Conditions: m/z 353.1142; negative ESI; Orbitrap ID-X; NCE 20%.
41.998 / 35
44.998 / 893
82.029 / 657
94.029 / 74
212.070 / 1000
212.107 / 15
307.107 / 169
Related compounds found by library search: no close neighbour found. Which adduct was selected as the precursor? [M+HCOO]-. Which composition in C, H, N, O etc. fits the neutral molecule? C18H16N2O3. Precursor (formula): C19H17N2O5-. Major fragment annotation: 307.107 C18H15N2O3-, 41.998 CNO-. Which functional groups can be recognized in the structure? amide, benzene ring. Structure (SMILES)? Cc1oncc1CNC(=O)c1ccc(Oc2ccccc2)cc1.
